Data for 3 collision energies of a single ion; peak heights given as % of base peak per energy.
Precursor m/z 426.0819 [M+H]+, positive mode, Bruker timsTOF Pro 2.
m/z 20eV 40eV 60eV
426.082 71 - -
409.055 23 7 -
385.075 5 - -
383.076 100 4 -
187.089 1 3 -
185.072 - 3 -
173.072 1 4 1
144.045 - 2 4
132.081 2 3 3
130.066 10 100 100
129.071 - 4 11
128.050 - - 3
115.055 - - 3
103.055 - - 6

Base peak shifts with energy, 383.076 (C20H20BrN2O+) first, then 130.066 (C9H8N+) at the top of the ramp.
fragments: 409.055 C21H18BrN2O2+, 383.076 C20H20BrN2O+, 130.066 C9H8N+, 129.071 C10H9+
formula: C21H20BrN3O2
smiles: NC(=O)c1cn(CC(=O)N2CCCC2c2cccc(Br)c2)c2ccccc12
